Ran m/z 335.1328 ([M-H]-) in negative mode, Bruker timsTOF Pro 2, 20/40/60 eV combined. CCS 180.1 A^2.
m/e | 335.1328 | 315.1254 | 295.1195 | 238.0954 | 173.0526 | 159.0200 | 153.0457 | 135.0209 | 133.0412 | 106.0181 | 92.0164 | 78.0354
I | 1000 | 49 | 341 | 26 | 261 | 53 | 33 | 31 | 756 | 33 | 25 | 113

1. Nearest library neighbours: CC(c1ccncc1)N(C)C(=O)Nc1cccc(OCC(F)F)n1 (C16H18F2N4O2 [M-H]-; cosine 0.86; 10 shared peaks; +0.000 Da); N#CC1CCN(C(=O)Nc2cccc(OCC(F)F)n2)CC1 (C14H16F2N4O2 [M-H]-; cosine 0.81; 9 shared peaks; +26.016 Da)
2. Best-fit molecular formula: C16H18F2N4O2
3. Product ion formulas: 315.1254 C16H16FN4O2-; 295.1195 C16H15N4O2-; 159.0200 C8H3N2O2-; 135.0209 C6H3N2O2-; 133.0412 C7H5N2O-; 78.0354 C5H4N-
4. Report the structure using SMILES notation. CC(c1cccnc1)N(C)C(=O)Nc1cccc(OCC(F)F)n1
5. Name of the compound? 3-[6-(2,2-difluoroethoxy)pyridin-2-yl]-1-methyl-1-[1-(pyridin-3-yl)ethyl]urea
